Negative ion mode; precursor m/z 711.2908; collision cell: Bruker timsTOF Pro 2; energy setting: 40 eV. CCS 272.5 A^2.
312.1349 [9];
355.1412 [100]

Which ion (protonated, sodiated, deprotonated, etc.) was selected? [2M-H]-. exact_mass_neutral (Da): 356.1485. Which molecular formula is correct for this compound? C18H20N4O4. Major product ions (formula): 355.1412 C18H19N4O4-. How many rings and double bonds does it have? 11. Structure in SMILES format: Cc1cc(C(=O)Nc2ccc(C(=O)N3CCC(C(=O)O)CC3)cc2)n[nH]1. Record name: 1-[4-(5-methyl-1H-pyrazole-3-amido)benzoyl]piperidine-4-carboxylic acid.
